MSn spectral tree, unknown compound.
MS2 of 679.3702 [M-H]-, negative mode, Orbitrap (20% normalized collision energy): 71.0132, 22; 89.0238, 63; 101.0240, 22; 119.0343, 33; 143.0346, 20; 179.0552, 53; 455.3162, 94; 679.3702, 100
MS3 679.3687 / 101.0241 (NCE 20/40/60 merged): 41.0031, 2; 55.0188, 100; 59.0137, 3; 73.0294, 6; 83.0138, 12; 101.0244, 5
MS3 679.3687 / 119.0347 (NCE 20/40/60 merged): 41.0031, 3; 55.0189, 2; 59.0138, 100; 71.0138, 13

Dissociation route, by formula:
C36H55O12-, minus C32H50O9 gives C4H5O3-
C36H55O12-, minus C32H48O8 gives C4H7O4-
1. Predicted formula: C36H56O12
2. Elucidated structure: CC1(C)CCC2(C(=O)O)CCC3(CO)C(=CCC4C5(C)CC(O)C(OC6OC(CO)C(O)C(O)C6O)C(C)(C(=O)O)C5CCC43C)C2C1
3. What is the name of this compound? Tenuifolin
